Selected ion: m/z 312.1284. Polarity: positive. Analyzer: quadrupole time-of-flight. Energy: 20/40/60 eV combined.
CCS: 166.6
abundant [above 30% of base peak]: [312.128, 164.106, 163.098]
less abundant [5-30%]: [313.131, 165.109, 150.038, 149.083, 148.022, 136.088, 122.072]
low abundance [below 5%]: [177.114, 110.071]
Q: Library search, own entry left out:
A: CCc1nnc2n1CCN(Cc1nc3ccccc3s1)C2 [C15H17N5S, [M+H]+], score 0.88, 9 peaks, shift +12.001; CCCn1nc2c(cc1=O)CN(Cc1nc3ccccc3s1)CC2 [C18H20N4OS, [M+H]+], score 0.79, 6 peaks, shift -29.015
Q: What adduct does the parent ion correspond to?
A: [M+H]+
Q: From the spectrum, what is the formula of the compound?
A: C16H17N5S
Q: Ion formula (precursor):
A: C16H18N5S+
Q: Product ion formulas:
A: 164.106 C8H12N4+; 163.098 C8H11N4+; 149.083 C7H9N4+; 148.022 C8H6NS+; 136.088 C7H10N3+
Q: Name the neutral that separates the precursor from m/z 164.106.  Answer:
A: C8H6NS
Q: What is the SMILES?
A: c1ccc2sc(CN3CCn4c(nnc4C4CC4)C3)nc2c1
Q: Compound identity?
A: 2-({3-cyclopropyl-5H,6H,7H,8H-[1,2,4]triazolo[4,3-a]pyrazin-7-yl}methyl)-1,3-benzothiazole
